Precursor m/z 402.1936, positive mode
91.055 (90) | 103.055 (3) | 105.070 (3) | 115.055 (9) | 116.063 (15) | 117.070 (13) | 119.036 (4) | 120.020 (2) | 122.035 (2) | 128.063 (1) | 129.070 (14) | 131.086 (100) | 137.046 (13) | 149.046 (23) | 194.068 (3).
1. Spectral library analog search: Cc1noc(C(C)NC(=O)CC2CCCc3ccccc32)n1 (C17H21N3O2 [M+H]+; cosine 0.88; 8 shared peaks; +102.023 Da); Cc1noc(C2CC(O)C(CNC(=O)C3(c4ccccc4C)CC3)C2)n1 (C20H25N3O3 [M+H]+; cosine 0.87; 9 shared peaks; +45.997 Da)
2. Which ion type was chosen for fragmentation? [M+H]+
3. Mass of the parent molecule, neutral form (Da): 401.1852
4. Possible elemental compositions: C14H25FN9O2P (+2.6 ppm), C23H23N5O2 (+2.9 ppm), C11H28ClN9O5 (-9.6 ppm); 83 CHNOPSFCl formulas within 10 ppm
5. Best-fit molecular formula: C23H23N5O2
6. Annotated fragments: 149.046 C6H5N4O+, 137.046 C5H5N4O+, 131.086 C10H11+, 129.070 C10H9+, 117.070 C9H9+, 116.063 C9H8+, 115.055 C9H7+, 91.055 C7H7+
7. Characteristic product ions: 91.055 = benzyl/tropylium
8. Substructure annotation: amide, benzene ring, pyrazole, pyrimidine
9. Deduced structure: O=C(Cn1[nH]cc2c(=O)ncnc1-2)NC(CCCc1ccccc1)c1ccccc1
10. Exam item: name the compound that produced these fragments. N-(1,4-diphenylbutyl)-2-{4-oxo-1H,2H,4H-pyrazolo[3,4-d]pyrimidin-1-yl}acetamide
11. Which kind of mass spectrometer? Bruker timsTOF Pro 2
12. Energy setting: 60 eV
13. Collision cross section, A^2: 287.7
